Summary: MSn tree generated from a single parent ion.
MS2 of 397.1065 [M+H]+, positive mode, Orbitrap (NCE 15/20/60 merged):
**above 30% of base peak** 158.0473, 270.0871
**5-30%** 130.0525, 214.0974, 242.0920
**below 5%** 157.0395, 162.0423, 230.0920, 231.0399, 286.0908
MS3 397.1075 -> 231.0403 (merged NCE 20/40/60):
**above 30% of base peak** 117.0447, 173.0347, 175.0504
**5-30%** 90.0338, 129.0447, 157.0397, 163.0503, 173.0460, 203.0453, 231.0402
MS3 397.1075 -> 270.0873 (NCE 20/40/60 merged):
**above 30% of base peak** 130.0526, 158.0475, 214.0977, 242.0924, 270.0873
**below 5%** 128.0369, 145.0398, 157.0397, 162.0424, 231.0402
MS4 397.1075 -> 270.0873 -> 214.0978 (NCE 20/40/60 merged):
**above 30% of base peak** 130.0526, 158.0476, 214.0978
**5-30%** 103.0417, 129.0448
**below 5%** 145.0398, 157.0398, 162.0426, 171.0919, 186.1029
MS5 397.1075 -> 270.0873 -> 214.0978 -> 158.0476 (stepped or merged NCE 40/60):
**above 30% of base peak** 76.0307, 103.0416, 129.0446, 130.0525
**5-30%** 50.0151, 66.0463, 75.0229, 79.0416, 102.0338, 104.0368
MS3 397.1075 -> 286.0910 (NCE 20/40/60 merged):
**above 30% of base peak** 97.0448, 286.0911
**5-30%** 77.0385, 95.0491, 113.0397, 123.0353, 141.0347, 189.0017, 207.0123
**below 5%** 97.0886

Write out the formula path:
C20H18ClN4O3+ -(C6H6ClN)-> C14H12N3O3+ -(C2O2)-> C12H12N3O+ -(C3H6N)-> C9H6N2O+
{"formula": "C20H17ClN4O3", "smiles": "O=C(Cn1c(=O)cnc2cc(C(=O)NC3CC3)ccc21)Nc1ccc(Cl)cc1"}
